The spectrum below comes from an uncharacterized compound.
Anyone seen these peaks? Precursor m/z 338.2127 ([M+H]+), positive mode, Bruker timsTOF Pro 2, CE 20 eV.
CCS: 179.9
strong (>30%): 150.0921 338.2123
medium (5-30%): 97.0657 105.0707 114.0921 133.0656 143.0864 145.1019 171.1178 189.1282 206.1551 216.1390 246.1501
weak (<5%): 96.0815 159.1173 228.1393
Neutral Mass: 337.2042
Precursor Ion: C22H28NO2+
Fragments: 206.1551 C13H20NO+, 150.0921 C9H12NO+, 143.0864 C11H11+
Formula: C22H27NO2
Rdbe: 10
Groups: amide; benzene ring
Smiles: Cc1ccccc1C1(CNC(=O)CCc2ccccc2)CCOCC1
